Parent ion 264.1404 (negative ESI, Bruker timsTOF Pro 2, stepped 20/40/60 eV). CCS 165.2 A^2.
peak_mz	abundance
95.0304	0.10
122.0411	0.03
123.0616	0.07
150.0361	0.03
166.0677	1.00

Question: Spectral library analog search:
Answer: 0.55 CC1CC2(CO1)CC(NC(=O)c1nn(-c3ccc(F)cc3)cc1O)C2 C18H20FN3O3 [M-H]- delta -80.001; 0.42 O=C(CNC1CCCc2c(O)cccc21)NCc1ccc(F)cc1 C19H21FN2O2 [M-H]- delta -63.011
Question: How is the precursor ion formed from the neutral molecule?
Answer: [M-H]-
Question: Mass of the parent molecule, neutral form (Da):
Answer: 265.1478
Question: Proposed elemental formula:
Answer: C15H20FNO2
Question: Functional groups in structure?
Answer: amide, alcohol, benzene ring, aryl fluoride
Question: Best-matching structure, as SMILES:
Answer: O=C(CC1(O)CCCCC1)NCc1ccc(F)cc1
